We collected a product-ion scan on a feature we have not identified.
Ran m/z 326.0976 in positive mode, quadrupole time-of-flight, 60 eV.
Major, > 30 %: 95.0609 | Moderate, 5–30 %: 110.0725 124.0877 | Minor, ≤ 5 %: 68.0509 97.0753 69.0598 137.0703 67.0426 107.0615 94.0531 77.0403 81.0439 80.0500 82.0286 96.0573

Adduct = [M+H]+
Formula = C14H16FN3O3S
Smiles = c1(CN(C)C(=O)CS(=O)(=O)c2ccc(F)cc2)cnn(C)c1
